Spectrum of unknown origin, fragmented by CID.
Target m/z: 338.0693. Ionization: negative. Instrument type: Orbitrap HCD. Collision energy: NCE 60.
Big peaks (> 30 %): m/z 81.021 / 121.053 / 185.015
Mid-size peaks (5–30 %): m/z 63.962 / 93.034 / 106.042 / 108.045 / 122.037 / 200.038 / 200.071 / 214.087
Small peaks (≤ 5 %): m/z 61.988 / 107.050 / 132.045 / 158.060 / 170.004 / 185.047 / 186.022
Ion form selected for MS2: [M-H]-. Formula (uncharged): C15H17NO6S. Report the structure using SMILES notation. COc1ccc(S(=O)(=O)NCc2cc(C(=O)O)c(C)o2)cc1C.
